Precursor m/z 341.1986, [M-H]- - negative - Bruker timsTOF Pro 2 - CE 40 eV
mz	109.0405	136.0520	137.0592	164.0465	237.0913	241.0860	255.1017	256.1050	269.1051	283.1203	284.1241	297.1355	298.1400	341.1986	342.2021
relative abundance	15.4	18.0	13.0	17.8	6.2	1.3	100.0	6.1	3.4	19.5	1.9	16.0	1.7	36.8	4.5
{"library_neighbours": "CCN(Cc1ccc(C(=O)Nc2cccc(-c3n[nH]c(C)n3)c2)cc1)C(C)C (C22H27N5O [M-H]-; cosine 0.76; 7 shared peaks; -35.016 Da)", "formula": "C19H26N4O2", "smiles": "CCN(Cc1ccc(C(=O)NCc2nc(C)cc(=O)[nH]2)cc1)C(C)C"}
